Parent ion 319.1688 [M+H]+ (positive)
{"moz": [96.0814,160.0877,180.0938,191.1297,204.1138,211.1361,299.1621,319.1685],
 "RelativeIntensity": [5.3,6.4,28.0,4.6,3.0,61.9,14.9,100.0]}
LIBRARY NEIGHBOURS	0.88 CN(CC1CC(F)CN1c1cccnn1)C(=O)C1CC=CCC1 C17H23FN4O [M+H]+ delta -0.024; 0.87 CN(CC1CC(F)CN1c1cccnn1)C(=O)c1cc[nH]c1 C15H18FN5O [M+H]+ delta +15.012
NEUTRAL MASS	318.1604
FORMULA	C15H19FN6O
RDBE	9
SMILES	c1cn[nH]c1CC(=O)N(C)CC1CC(F)CN1c1cccnn1
NAME	N-{[(2S,4S)-4-fluoro-1-(pyridazin-3-yl)pyrrolidin-2-yl]methyl}-N-methyl-2-(1H-pyrazol-5-yl)acetamide
INSTRUMENT	Bruker timsTOF Pro 2
COLLISION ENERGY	20 eV
CCS	170.4
